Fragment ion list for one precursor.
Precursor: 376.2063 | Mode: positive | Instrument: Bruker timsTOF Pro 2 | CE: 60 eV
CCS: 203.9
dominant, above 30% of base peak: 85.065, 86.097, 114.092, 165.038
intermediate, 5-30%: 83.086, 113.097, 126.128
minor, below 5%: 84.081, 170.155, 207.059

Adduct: [M+H]+
Neutral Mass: 375.1980
Precursor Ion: C20H30N3O2S+
Fragments: 207.059 C10H11N2OS+; 126.128 C8H16N+; 114.092 C6H12NO+; 113.097 C7H13O+; 86.097 C5H12N+; 85.065 C5H9O+; 84.081 C5H10N+; 83.086 C6H11+
Formula: C20H29N3O2S
Rdbe: 8
Groups: tertiary amine; thiophene
Name: N-ethyl-2,2-dimethyl-N-{[5-(4,5,6,7-tetrahydro-1-benzothiophen-2-yl)-1,3,4-oxadiazol-2-yl]methyl}oxan-4-amine
Smiles: CCN(Cc1nnc(-c2cc3c(s2)CCCC3)o1)C1CCOC(C)(C)C1
